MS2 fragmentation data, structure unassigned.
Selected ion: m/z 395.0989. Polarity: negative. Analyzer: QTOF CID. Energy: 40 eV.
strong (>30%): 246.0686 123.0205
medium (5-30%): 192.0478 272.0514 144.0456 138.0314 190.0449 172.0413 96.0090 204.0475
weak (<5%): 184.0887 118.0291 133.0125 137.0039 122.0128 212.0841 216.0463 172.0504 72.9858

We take [M-H]-, so the intact neutral weighs 395.0989 + 1.0073 = 396.1062 Da.
With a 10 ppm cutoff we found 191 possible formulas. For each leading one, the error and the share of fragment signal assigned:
C14H17ClN8O4 +0.1 ppm, 100%
C13H17N8O5P +0.6 ppm, 100%
C20H17FN4O2S +1.4 ppm, 100%
C12H13FN10O5 +1.9 ppm, 100%
C20H17FN4O2S and C14H17ClN8O4 tie on the fragments. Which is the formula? C20H17FN4O2S (+1.4 ppm, RDBE 14).
Annotated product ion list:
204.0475 C11H7FNO2-, loss of C9H9N3S
190.0449 C9H8N3S-, loss of C11H8FNO2
172.0413 C10H6NO2-, loss of C10H10FN3S
144.0456 C9H6NO-, loss of C11H10FN3OS
123.0205 C5H3N2O2-, loss of C15H13FN2S
96.0090 C4H2NO2-, loss of C16H14FN3S
Fragment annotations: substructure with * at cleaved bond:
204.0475 *C(=O)C1CC(=O)N(c2ccccc2F)C1
190.0449 *Nc1nnc(Cc2ccccc2)s1
123.0205 *NC(=O)C1CC(=O)N(*)C1
Record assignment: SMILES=c1ccccc1Cc1nnc(NC(=O)C2CC(=O)N(c3ccccc3F)C2)s1; formula=C20H17FN4O2S
